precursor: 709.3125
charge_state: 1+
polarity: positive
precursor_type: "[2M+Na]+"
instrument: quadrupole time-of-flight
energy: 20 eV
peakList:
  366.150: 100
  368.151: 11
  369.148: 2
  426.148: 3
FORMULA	C20H25NO2S
FRAGMENTS	366.150 C20H25NNaO2S+
